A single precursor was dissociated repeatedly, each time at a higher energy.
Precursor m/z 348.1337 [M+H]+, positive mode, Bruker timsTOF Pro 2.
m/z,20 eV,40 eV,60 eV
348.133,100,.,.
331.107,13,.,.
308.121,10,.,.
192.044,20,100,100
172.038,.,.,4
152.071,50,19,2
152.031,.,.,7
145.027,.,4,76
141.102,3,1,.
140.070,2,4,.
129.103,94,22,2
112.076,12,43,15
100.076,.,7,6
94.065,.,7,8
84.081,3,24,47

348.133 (C15H18F4N3O2+) dominates at low energy and 192.044 (C8H6F4N+) at high energy.
Fragments: 331.107 C15H15F4N2O2+, 192.044 C8H6F4N+, 152.071 C8H10NO2+, 129.103 C6H13N2O+, 112.076 C6H10NO+, 84.081 C5H10N+
Formula: C15H17F4N3O2
Smiles: NC(=O)C1CCCN(C(=O)CNc2cc(C(F)(F)F)ccc2F)C1
